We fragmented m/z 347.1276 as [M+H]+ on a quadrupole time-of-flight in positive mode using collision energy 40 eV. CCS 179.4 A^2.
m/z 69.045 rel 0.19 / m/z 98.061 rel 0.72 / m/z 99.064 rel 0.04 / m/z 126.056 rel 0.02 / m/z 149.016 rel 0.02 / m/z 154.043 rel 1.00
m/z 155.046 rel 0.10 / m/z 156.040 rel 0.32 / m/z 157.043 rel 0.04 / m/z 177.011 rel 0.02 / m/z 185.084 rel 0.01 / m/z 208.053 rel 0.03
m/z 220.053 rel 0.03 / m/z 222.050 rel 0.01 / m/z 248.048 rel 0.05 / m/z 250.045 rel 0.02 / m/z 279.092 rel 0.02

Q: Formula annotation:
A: C17H19ClN4O2
Q: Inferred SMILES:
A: CN1C(=O)CC(C(=O)NCCn2ccnc2)C1c1cccc(Cl)c1
